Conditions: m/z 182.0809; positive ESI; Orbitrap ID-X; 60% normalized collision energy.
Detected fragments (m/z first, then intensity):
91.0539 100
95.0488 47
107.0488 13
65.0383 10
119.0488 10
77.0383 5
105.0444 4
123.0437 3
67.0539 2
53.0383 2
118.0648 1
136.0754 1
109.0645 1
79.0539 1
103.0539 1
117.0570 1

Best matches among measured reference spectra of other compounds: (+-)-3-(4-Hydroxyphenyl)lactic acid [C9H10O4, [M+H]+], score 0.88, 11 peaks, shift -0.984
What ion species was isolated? [M+H]+
Neutral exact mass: 181.0739
Formula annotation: C9H11NO3
Looking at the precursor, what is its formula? C9H12NO3+
